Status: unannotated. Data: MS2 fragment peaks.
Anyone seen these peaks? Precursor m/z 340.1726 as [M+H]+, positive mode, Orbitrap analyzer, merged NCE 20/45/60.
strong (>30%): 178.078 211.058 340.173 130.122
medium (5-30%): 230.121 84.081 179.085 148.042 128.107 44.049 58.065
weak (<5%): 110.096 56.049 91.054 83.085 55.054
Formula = C21H25NOS
Smiles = CN1CCCC(OC2c3ccccc3CSc3ccccc32)CC1
Name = 4-(6,11-dihydrodibenzo[b,e]thiepin-11-yloxy)-1-methylazepane
